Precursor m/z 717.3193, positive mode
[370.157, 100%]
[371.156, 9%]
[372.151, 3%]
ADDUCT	[2M+Na]+
FORMULA	C18H25N3O2S
INSTRUMENT	Bruker timsTOF Pro 2
COLLISION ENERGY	stepped 20/40/60 eV
CCS	275.4
